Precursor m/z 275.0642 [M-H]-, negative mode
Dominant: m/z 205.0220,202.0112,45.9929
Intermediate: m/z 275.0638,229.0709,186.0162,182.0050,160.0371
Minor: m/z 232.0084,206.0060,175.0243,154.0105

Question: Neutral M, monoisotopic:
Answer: 276.0722
Question: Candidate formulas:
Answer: C9H16N4O2S2 (0.0 ppm), C7H18FN2O4PS (+2.1 ppm), C17H12N2S (-2.3 ppm), C11H11F3N2O3 (-2.5 ppm), C6H17FN4O3S2 (-4.1 ppm); 21 CHNOPSFCl formulas within 5 ppm
Question: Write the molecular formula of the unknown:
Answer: C11H11F3N2O3
Question: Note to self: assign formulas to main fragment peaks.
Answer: 229.0709 C11H10F3NO-, 160.0371 C7H5F3N-, 45.9929 NO2-
Question: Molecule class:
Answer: Benzenoids > Benzene and substituted derivatives > Trifluoromethylbenzenes
Question: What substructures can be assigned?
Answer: amide; nitro; benzene ring; trifluoromethyl
Question: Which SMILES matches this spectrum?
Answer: C(=O)(Nc1ccc([N+](=O)[O-])c(C(F)(F)F)c1)C(C)C
Question: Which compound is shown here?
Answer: flutamide
Question: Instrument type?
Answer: Orbitrap ID-X
Question: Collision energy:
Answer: 45% (normalized)
